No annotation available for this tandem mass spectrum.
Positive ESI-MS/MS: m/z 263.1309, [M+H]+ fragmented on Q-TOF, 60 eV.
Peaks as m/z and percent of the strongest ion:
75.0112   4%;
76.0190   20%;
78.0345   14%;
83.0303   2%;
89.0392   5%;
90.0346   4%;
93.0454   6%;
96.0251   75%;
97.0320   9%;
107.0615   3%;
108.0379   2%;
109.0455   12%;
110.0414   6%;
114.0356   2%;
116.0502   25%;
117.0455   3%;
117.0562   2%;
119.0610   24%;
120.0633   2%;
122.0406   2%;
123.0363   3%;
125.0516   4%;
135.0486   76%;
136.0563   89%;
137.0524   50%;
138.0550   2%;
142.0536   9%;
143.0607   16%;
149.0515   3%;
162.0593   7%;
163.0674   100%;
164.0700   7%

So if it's [M+H]+, the molecule itself is 263.1309 - 1.0073 = 262.1236 Da.
15 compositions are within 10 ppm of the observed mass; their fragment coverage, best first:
C13H15FN4O +2.4 ppm, 99%
C8H18N6O2S +9.3 ppm, 79%
C10H16F2N4O2 -1.9 ppm, 46%
C11H20FN2O2P -3.9 ppm, 46%
Assigned: C13H15FN4O; ppm error +2.4; rings + double bonds 8.
Proposed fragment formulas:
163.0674 C9H8FN2+, loss of C4H8N2O
162.0593 C9H7FN2+, loss of C4H9N2O
143.0607 C9H7N2+, loss of C4H9FN2O
137.0524 C7H6FN2+, loss of C6H10N2O
136.0563 C8H7FN+, loss of C5H9N3O
135.0486 C8H6FN+, loss of C5H10N3O
125.0516 C6H6FN2+, loss of C7H10N2O
110.0414 C6H5FN+, loss of C7H11N3O
96.0251 C5H3FN+, loss of C8H13N3O
Fragments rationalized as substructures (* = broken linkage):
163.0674 *C1CC(*)N(c2ncccc2F)C1
162.0593 *C1CC(*)N(c2ncccc2F)C1
125.0516 *CN(*)c1ncccc1F
96.0251 *c1ncccc1F
Matched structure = 3-fluoro-2-[(4R)-2-(1H-imidazol-2-yl)-4-methoxypyrrolidin-1-yl]pyridine, C13H15FN4O, [nH]1ccnc1C1CC(OC)CN1c1ncccc1F
Configuration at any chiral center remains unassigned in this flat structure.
